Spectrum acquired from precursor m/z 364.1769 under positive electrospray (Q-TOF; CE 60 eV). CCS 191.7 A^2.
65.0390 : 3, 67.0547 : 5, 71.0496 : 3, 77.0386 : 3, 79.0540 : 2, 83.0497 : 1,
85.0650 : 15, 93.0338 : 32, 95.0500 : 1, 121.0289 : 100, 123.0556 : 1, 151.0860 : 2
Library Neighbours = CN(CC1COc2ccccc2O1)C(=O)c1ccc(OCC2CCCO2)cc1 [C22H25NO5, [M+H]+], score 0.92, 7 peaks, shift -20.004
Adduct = [M+H]+
Neutral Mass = 363.1682
Formula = C19H25NO6
Fragments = 121.0289 C7H5O2+, 93.0338 C6H5O+, 85.0650 C5H9O+, 67.0547 C5H7+, 65.0390 C5H5+
Groups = carboxylic acid, amide, benzene ring
Smiles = O=C(NC1(CC(=O)O)CCOCC1)c1ccc(OCC2CCCO2)cc1
